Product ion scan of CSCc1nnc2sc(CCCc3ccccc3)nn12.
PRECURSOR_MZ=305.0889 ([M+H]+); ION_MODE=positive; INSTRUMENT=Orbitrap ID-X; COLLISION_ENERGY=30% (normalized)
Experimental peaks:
strong (>30%): 83.9901 257.0856 [C13H13N4S+] 305.0890 [C14H17N4S2+]
medium (5-30%): 232.0905 258.0934 [C13H14N4S+]
